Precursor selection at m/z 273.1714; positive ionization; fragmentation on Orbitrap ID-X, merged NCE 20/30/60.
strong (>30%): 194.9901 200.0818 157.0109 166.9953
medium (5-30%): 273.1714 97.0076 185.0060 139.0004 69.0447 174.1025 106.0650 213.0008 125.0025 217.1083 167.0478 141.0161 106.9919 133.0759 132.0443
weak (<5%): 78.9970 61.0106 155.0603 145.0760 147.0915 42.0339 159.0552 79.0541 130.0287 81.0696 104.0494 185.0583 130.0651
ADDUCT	[M+H]+
NEUTRAL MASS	272.1637
PRECURSOR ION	C15H21N4O+
FRAGMENTS	217.1083 C11H13N4O+; 200.0818 C11H10N3O+; 174.1025 C10H12N3+; 167.0478 C10H5N3+; 155.0603 C10H7N2+; 145.0760 C9H9N2+; 69.0447 C3H5N2+
NEUTRAL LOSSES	C4H8 (butene) to 217.1083
FORMULA	C15H20N4O
RDBE	8
GROUPS	urea, benzene ring, pyrazole
SMILES	Cn1cc(NC(=O)NC(C)(C)C)c(-c2ccccc2)n1
